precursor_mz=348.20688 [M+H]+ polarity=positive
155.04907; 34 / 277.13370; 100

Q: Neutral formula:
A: C22H25N3O
Q: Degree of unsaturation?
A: 12
Q: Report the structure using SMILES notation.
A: Cn1cccc1C(CNC(=O)c1ccc2ccccc2c1)N1CCCC1
Q: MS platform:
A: Orbitrap ID-X
Q: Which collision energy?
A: 20% (normalized)
